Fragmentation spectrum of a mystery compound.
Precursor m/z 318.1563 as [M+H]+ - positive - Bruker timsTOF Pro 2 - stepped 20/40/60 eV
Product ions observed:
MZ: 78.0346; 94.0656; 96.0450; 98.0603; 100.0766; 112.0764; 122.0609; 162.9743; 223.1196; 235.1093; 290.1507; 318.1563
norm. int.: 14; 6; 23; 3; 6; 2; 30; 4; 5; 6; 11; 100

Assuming [M+H]+, what neutral mass results? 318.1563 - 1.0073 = 317.1490 Da.
There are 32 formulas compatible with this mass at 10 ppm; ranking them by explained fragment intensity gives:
C15H19N5O3 +0.7 ppm, 97%
C12H20FN5O4 -2.9 ppm, 97%
C10H20ClN9O +3.4 ppm, 97%
Result: C15H19N5O3 (+0.7 ppm, RDBE 9). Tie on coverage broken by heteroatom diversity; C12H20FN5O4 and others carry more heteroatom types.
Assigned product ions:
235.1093 C12H15N2O3+, loss of C3H5N3
223.1196 C10H15N4O2+, loss of C5H5NO
122.0609 C7H8NO+, loss of C8H12N4O2
100.0766 C5H10NO+, loss of C10H10N4O2; methylene-morpholinium
98.0603 C5H8NO+, loss of C10H12N4O2
96.0450 C5H6NO+, loss of C10H14N4O2
94.0656 C6H8N+, loss of C9H12N4O3
78.0346 C5H4N+, loss of C10H16N4O3
Cleavage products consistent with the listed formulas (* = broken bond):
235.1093 *C1CN(C(=O)C(C)Oc2cccnc2)CCO1
223.1196 *C(C)C(=O)N1CCOC(Cn2ccnn2)C1
122.0609 *C(C)Oc1cccnc1
100.0766 *CC1CN(*)CCO1
Name: 2-(pyridin-3-yloxy)-1-{2-[(1H-1,2,3-triazol-1-yl)methyl]morpholin-4-yl}propan-1-one; Formula: C15H19N5O3; SMILES: CC(Oc1cccnc1)C(=O)N1CCOC(Cn2ccnn2)C1
